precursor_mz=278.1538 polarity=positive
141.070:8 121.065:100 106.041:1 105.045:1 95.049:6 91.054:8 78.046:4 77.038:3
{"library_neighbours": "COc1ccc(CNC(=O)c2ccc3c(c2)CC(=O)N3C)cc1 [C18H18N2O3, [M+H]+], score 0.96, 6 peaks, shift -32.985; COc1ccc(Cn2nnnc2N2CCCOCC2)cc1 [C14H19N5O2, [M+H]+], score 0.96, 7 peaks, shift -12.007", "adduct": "[M+H]+", "neutral_mass": "277.1467", "candidate_formulas": "C19H19NO (-0.5 ppm), C6H18F3N7O2 (-3.2 ppm), C14H19F4N (+4.2 ppm); 8 CHNOPSFCl formulas within 5 ppm", "formula": "C19H19NO", "fragments": "141.070 C11H9+, 121.065 C8H9O+, 95.049 C6H7O+, 91.054 C7H7+, 78.046 C6H6+", "groups": "methoxy; secondary amine; benzene ring", "smiles": "COc1ccc(CNCc2cccc3ccccc23)cc1", "name": "N-(4-Methoxybenzyl)-1-(naphthalen-1-yl)methanamine", "instrument": "Orbitrap ID-X", "collision_energy": "60% (normalized)"}
